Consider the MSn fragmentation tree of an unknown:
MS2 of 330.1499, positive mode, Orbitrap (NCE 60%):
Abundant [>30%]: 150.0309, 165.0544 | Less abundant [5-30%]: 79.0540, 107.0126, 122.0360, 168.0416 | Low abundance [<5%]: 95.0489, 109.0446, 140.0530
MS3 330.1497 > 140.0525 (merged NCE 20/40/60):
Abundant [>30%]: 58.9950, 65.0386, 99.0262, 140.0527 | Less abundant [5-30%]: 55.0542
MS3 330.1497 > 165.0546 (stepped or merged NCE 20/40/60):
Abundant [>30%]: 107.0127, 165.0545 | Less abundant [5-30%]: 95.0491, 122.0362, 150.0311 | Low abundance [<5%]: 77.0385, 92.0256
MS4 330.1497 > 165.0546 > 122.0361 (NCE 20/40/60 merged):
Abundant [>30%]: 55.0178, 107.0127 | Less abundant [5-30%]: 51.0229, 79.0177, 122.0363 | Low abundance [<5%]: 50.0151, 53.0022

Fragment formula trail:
C19H21FNO3+ -(C10H12FN)-> C9H9O3+ -(C2H3O)-> C7H6O2+
ADDUCT: [M+H]+
FORMULA: C19H20FNO3
SMILES: COc1cccc(OC)c1C(=O)N1CCC(c2cccc(F)c2)C1
